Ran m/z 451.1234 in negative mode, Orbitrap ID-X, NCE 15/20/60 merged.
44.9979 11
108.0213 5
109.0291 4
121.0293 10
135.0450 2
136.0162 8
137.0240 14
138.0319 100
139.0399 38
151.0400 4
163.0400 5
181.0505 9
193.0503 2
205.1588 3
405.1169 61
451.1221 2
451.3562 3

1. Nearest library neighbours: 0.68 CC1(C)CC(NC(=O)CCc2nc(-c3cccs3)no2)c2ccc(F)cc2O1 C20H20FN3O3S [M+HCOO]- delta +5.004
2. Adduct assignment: [M+HCOO]-
3. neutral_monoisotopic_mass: 406.1264
4. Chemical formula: C20H22O9
5. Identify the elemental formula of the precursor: C21H23O11-
6. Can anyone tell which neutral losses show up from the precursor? CH2O2 (formic acid from the adduct) to 405.1169
7. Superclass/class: Organooxygen compounds / Carbohydrates and carbohydrate conjugates
8. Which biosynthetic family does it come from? Shikimates and Phenylpropanoids / Phenolic acids (C6-C1) / Simple phenolic acids
9. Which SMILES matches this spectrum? c1(CO)cc(O)ccc1OC1OC(COC(=O)c2ccccc2)C(O)C(O)C1O
10. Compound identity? Nigracin
11. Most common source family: Salicaceae
